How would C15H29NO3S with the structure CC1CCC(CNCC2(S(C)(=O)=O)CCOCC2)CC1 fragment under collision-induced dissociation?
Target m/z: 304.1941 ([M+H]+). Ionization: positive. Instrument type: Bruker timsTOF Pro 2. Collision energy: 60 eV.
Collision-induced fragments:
tall, over 30%	67.055 [C5H7+]; 69.070 [C5H9+]; 77.039 [C6H5+]; 79.055 [C6H7+]; 97.065 [C6H9O+]
medium, 5 to 30%	65.039 [C5H5+]; 68.050 [C4H6N+]; 80.050; 81.058 [C5H7N+]; 81.071 [C6H9+]; 82.066 [C5H8N+]; 84.081 [C5H10N+]; 94.065 [C6H8N+]; 95.086 [C7H11+]; 96.081 [C6H10N+]; 128.107 [C7H14NO+]
short, up to 5%	70.065 [C4H8N+]; 81.001 [CH5O2S+]; 109.101 [C8H13+]; 114.092 [C6H12NO+]
CCS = 175.9
